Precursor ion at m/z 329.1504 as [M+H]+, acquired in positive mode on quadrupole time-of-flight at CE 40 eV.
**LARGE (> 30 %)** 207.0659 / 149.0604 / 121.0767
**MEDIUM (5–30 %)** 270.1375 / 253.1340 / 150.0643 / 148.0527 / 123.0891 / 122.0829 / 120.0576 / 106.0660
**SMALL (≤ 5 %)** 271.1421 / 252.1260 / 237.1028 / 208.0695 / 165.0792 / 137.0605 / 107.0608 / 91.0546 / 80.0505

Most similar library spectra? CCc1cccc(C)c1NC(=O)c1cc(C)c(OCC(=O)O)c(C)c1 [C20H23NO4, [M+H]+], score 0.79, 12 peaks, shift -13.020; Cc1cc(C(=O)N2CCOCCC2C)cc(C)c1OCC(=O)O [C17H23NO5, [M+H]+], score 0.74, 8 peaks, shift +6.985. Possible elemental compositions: C14H27F2O2PS (-1.9 ppm), C18H20N2O4 (+2.5 ppm), C12H22F2N2O6 (-4.5 ppm), C11H25FN4O2S2 (+8.6 ppm); 51 CHNOPSFCl formulas within 10 ppm. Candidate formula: C18H20N2O4. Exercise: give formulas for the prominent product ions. 207.0659 C11H11O4+; 149.0604 C9H9O2+; 121.0767 C7H9N2+. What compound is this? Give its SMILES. Cc1cc(C(=O)NC(C)c2cccnc2)cc(C)c1OCC(=O)O.
